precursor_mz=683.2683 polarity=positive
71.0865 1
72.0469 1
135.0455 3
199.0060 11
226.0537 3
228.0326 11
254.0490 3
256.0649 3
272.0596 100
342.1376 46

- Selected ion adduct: [2M+H]+
- Formula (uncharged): C16H23NO5S
- Any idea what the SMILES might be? CCC(C)(C)OC1CN(S(=O)(=O)c2cccc(CC(=O)O)c2)C1
- Name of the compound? 2-[3-({3-[(2-methylbutan-2-yl)oxy]azetidin-1-yl}sulfonyl)phenyl]acetic acid
- Instrument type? Bruker timsTOF Pro 2
- Energy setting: 40 eV
- Collision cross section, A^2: 252.1
